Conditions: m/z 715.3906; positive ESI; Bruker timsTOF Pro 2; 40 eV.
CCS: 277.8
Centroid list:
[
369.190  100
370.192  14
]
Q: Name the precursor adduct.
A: [2M+Na]+
Q: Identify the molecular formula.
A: C18H26N4O3
Q: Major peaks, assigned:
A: 369.190 C18H26N4NaO3+
